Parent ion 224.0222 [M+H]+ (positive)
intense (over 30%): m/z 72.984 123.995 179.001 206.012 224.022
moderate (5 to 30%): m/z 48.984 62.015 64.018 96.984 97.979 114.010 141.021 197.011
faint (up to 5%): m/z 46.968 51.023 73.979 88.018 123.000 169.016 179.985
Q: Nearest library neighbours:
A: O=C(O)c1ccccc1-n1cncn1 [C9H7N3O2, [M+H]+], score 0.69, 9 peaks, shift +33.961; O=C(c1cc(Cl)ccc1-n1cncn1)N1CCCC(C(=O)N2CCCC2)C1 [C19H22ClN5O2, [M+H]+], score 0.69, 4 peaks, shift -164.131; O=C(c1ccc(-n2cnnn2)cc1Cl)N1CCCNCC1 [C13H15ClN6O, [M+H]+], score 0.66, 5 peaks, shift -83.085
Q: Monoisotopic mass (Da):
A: 223.0149
Q: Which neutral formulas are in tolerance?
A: C9H6ClN3O2 (+0.3 ppm), C6H9NO6S (-0.6 ppm), C7H2FN5O3 (+3.4 ppm); 7 CHNOPSFCl formulas within 5 ppm
Q: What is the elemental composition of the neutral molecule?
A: C9H6ClN3O2
Q: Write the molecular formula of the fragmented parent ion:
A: C9H7ClN3O2+
Q: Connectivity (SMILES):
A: O=C(O)c1cc(Cl)ccc1-n1cncn1
Q: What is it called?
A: 5-CHLORO-2-(1H-1,2,4-TRIAZOL-1-YL)BENZOIC ACID
Q: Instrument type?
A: Orbitrap ID-X, MSn scans merged into one pseudo-MS2
Q: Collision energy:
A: merged NCE 20/40/45/60
